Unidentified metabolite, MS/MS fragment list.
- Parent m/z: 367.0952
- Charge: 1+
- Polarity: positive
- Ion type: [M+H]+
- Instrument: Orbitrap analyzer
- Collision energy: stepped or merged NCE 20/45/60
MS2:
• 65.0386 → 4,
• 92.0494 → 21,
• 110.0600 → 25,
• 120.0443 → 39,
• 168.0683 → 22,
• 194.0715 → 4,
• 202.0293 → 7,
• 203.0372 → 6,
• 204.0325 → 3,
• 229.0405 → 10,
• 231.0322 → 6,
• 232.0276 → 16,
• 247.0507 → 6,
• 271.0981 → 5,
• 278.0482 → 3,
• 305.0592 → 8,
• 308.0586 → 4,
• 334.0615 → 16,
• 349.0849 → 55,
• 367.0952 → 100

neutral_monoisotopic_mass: 366.0884. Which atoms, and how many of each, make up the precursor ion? C19H16ClN4O2+. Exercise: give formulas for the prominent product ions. 349.0849 C19H14ClN4O+, 334.0615 C18H11ClN4O+, 168.0683 C11H8N2+, 120.0443 C7H6NO+, 92.0494 C6H6N+. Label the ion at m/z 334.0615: C18H11ClN4O+. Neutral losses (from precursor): H2O (water) to 349.0849. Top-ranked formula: C19H15ClN4O2. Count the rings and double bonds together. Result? 14. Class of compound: Indoles and derivatives / Pyridoindoles. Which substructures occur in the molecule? amide; methoxy; benzene ring; pyridine; indole; aryl chloride. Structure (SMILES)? COc1c(Cl)cc2c([nH]c3cnccc32)c1NC(=O)c1cccnc1C.
